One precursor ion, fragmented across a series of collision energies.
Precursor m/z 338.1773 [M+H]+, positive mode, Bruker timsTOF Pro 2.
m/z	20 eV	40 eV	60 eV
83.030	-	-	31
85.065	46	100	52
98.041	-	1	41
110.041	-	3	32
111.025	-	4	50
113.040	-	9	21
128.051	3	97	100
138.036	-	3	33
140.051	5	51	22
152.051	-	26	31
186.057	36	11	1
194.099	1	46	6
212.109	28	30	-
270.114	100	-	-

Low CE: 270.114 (C13H17FNO4+) most intense. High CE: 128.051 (C6H7FNO+) most intense.
1. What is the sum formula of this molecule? C18H24FNO4
2. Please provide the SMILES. O=C(COC1CCCC1)Nc1cc(F)ccc1OCC1CCCO1
